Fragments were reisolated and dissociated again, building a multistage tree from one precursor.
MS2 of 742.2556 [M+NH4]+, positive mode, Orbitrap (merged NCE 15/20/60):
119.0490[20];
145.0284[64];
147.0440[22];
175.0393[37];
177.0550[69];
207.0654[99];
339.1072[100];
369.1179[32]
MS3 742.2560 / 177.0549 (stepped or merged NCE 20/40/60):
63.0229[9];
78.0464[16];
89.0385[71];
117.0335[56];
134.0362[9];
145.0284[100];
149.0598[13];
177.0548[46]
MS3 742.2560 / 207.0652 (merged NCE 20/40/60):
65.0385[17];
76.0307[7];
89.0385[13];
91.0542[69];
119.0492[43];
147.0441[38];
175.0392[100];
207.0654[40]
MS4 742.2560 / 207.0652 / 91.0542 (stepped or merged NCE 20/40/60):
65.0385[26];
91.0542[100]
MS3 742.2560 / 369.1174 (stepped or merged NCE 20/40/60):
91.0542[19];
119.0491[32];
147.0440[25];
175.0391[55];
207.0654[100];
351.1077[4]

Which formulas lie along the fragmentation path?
C33H44NO18+, minus C23H35NO15 gives C10H9O3+
C33H44NO18+, minus C22H33NO14 gives C11H11O4+, minus C4H4O4 gives C7H7+
C33H44NO18+, minus C16H23NO9 gives C17H21O9+
Proposed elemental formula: C33H40O18. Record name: 1-Sinapoyl-2-feruloylgentiobiose. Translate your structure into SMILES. C1(O)C(O)C(CO)OC(OCC2OC(OC(=O)C=Cc3cc(OC)c(O)c(OC)c3)C(OC(=O)C=Cc3ccc(O)c(OC)c3)C(O)C2O)C1O. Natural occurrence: Brassica oleracea.
